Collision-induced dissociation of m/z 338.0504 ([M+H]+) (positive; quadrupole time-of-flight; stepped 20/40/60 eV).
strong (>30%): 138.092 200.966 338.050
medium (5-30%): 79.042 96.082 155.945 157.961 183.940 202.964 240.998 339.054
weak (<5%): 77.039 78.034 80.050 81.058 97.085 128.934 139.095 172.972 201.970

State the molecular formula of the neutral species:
C14H16BrN3O2
Annotate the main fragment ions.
200.966 C6H6BrN2O+; 183.940 C6H3BrNO+; 157.961 C5H5BrN+; 138.092 C8H12NO+; 96.082 C6H10N+
How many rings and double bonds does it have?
8
Deduced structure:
Cc1noc(C)c1C(C)(C)NC(=O)c1ccncc1Br
